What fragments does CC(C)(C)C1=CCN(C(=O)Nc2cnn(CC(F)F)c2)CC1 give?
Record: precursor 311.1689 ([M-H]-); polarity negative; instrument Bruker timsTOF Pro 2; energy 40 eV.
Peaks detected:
81.0329 (279), 107.0376 (389), 108.0201 (999), 145.0229 (118), 146.0535 (380), 172.0330 (124), 202.1354 (169), 231.1248 (583)
CCS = 183.6
